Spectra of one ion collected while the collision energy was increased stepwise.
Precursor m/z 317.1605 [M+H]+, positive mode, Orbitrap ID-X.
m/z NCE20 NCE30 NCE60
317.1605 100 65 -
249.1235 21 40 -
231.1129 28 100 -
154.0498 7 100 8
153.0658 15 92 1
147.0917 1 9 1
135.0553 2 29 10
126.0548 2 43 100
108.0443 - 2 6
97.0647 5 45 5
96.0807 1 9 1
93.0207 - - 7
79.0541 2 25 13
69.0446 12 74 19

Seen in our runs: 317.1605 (C16H21N4O3+) tops the low-energy scan, 126.0548 (C6H8NO2+) tops the high-energy scan.
Can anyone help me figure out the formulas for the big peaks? 249.1235 C13H17N2O3+, 231.1129 C13H15N2O2+, 153.0658 C7H9N2O2+, 135.0553 C7H7N2O+, 126.0548 C6H8NO2+, 97.0647 C6H9O+, 79.0541 C6H7+, 69.0446 C3H5N2+
Anyone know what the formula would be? C16H20N4O3
Can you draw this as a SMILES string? COc1cccc(C(=O)NC2CC(Cn3ccnc3)CC2O)n1
